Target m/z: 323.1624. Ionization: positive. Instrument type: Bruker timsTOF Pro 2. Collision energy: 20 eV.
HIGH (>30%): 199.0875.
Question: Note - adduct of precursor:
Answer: [M+H]+
Question: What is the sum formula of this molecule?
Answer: C17H18N6O
Question: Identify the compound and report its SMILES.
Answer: N#Cc1cc(C(=O)Nc2n[nH]c(C3CC3)n2)ccc1N1CCCC1
